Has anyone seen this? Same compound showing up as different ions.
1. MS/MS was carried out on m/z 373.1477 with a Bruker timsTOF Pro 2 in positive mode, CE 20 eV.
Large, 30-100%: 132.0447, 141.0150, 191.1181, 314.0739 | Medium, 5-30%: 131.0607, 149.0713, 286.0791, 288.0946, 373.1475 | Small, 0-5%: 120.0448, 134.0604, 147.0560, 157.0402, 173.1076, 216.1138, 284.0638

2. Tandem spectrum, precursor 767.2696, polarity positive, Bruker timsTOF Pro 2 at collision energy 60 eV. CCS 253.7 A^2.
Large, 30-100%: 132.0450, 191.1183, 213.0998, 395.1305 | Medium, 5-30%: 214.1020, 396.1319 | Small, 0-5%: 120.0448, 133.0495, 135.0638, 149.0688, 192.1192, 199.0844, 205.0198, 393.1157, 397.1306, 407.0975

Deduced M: 372.1404 from 373.1477 as [M+H]+, 372.1402 from 767.2696 as [2M+Na]+.
Formula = C19H18F2N4O2
Fragments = from the [M+H]+ precursor, 314.0739 C16H10F2N3O2+; 288.0946 C15H12F2N3O+; 191.1181 C11H15N2O+; 149.0713 C8H9N2O+; 132.0447 C8H6NO+
Smiles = CC(C)NC(=O)c1ccccc1NCc1noc(-c2ccc(F)cc2F)n1
